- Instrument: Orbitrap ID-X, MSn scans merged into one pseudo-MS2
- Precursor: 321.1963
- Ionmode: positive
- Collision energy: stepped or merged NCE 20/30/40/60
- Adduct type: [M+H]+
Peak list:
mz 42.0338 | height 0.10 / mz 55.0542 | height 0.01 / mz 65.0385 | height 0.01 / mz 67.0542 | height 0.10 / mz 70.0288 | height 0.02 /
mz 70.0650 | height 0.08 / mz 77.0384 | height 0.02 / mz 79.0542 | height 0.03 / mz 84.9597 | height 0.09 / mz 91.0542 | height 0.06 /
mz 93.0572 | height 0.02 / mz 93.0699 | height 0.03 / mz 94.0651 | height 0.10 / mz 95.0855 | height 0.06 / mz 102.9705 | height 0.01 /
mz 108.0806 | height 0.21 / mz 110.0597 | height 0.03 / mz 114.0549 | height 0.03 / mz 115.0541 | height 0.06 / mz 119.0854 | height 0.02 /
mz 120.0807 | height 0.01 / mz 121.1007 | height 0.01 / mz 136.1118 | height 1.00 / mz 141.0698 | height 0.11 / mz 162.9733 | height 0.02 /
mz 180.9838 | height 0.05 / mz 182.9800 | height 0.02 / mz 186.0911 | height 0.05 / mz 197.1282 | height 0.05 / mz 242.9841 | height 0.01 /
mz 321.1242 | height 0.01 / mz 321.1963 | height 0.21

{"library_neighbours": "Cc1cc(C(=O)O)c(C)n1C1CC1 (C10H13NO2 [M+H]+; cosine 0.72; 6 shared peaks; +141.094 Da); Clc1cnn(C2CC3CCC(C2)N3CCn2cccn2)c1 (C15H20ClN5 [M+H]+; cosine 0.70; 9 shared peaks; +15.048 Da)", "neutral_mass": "320.1889", "candidate_formulas": "C21H24N2O (+0.5 ppm), C13H25F5N2O (+1.0 ppm), C13H28N4O3S (+2.5 ppm); 9 CHNOPSFCl formulas within 5 ppm", "formula": "C21H24N2O", "diagnostic_ions": "91.0542 = benzyl/tropylium", "name": "N'-(1-bicyclo[2.2.1]hept-2-ylethylidene)-2-(1-naphthyl)acetohydrazide", "smiles": "CC(=NNC(=O)Cc1cccc2ccccc12)C1CC2CCC1C2"}
